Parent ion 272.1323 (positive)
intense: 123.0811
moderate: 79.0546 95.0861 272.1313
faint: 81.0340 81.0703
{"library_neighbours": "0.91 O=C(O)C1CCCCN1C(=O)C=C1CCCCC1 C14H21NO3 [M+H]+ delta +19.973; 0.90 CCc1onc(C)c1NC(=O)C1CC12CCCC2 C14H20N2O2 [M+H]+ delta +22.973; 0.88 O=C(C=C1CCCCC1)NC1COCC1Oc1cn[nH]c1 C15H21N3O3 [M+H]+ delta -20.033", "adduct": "[M+H]+", "neutral_mass": "271.1242", "formula": "C13H21NO3S", "smiles": "C1C(NC(=O)C2C3CCCCC32)CCCS1(=O)=O", "instrument": "Bruker timsTOF Pro 2", "collision_energy": "20 eV"}
